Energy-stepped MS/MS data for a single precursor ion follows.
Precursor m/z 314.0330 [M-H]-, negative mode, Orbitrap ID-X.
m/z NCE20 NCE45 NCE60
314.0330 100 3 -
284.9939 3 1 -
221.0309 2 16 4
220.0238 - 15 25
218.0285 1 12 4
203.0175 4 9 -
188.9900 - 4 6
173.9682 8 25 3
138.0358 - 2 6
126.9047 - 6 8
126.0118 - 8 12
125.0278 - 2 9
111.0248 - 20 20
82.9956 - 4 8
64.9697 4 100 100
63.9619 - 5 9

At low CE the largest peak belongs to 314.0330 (C13H13FNO3S2-); by high CE, 64.9697 (HO2S-) is largest.
1. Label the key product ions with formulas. 173.9682 C5H4NO2S2-, 111.0248 C6H4FO-, 64.9697 HO2S-
2. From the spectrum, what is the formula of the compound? C13H14FNO3S2
3. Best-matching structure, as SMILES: CCOc1ccc(S(=O)(=O)NCc2ccsc2)cc1F
